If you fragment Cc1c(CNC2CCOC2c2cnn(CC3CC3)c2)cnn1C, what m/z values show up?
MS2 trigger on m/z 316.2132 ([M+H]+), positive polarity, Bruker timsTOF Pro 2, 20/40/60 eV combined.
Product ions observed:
mz = 80.0493,81.0446,97.0762,109.0762,121.0767,135.0917,151.1235,163.1232,194.1294,220.1444,262.1663,316.2133
Intensity = 31,40,60,999,28,95,23,54,33,38,112,576
annotation = C5H6N+,C4H5N2+,C5H9N2+,C6H9N2+,C7H9N2+,C8H11N2+,C9H15N2+,C10H15N2+,C10H16N3O+,C12H18N3O+,C13H20N5O+,C17H26N5O+
